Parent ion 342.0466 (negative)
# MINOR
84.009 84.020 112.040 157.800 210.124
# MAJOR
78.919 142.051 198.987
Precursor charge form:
[M-H]-
Exact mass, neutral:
343.0532
What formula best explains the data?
C13H18BrN3O3
Q: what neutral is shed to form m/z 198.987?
C6H9NO3
2D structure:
Cc1ncc(NC(=O)NC2(CO)CCOC2)c(C)c1Br
Instrument:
Bruker timsTOF Pro 2
Energy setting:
40 eV
Collision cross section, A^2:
172.3
